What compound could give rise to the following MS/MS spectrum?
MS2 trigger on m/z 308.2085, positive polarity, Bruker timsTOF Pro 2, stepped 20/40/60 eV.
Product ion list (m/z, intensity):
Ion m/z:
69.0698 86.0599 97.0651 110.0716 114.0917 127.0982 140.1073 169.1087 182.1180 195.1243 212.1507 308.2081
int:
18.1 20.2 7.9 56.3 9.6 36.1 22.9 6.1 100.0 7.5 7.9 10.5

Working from [M+H]+: M = 308.2085 - 1.0073 = 307.2012 Da.
Of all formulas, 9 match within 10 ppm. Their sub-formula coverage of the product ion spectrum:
C15H25N5O2 +1.3 ppm, 100%
C10H26ClN9 +4.1 ppm, 76%
C13H24F3N5 +9.3 ppm, 66%
best_formula=C15H25N5O2 ppm_error=+1.3 rdbe=6
Fragment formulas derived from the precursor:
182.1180 C10H16NO2+, loss of C5H10N4
140.1073 C8H14NO+, loss of C7H12N4O
127.0982 C5H11N4+, loss of C10H15NO2
110.0716 C5H8N3+, loss of C10H18N2O2
86.0599 C4H8NO+, loss of C11H18N4O
Annotated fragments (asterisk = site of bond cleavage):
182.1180 *C(=O)CC(C)NC(=O)C1CCCC1
140.1073 *C(C)NC(=O)C1CCCC1
127.0982 *NC(CC)c1nnc[nH]1
110.0716 *C(CC)c1nnc[nH]1
Match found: C15H25N5O2 / O=C(NC(C)CC(=O)NC(CC)c1nnc[nH]1)C1CCCC1
